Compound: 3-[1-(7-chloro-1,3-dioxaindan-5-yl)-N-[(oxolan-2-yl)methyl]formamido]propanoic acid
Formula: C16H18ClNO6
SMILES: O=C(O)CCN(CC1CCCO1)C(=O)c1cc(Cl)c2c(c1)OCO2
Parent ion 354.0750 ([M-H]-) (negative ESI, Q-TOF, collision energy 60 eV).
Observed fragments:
S [over 30%] at m/z 89.0017 / 124.9795.
M [5 to 30%] at m/z 154.9892.
CCS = 192.9
